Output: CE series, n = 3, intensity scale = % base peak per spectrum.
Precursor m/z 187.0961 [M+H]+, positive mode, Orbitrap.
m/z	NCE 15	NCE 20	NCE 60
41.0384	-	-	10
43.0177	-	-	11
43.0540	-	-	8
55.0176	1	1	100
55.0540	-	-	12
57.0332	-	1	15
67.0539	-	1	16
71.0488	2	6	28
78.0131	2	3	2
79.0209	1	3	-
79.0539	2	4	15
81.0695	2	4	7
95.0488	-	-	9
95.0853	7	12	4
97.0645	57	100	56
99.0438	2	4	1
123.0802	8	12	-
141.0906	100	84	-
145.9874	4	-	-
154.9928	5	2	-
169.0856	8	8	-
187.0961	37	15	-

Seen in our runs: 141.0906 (C8H13O2+) tops the low-energy scan, 55.0176 (C3H3O+) tops the high-energy scan.
Fragments	141.0906 C8H13O2+; 123.0802 C8H11O+; 97.0645 C6H9O+; 95.0853 C7H11+; 79.0539 C6H7+; 71.0488 C4H7O+; 67.0539 C5H7+; 57.0332 C3H5O+
Formula	C9H14O4
Smiles	C1CCOC1C1CCC(C(=O)O)O1
